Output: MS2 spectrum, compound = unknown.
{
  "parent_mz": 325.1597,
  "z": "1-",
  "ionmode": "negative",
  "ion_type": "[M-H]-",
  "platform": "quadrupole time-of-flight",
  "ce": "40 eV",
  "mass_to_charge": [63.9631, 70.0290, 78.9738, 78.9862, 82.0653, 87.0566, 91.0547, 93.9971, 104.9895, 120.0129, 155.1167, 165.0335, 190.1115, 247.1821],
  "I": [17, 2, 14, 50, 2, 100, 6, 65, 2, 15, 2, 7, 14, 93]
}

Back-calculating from [M-H]-, 325.1597 + 1.0073 yields a neutral mass of 326.1670 Da.
10 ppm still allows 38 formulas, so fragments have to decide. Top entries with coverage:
C16H26N2O3S +1.7 ppm, 100%
C13H27FN2O4S -1.8 ppm, 94%
C9H23FN8O2S +6.5 ppm, 98%
Result: C16H26N2O3S (+1.7 ppm, RDBE 5). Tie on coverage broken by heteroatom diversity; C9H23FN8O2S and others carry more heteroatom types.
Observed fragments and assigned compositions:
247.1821 C15H23N2O-, loss of CH2O2S
93.9971 CH4NO2S-, loss of C15H21NO
87.0566 C3H7N2O-, loss of C13H18O2S
78.9862 CH3O2S-, loss of C15H22N2O
63.9631 O2S-, loss of C16H25N2O
Possible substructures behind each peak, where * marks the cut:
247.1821 *NC(C)C(=O)NC(CC(C)C)c1ccccc1C
93.9971 *NS(C)(=O)=O
87.0566 *NC(=O)C(C)N*
78.9862 *S(C)(=O)=O
Conclusion: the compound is CC(C)CC(NC(=O)C(C)NS(C)(=O)=O)c1ccccc1C, formula C16H26N2O3S.
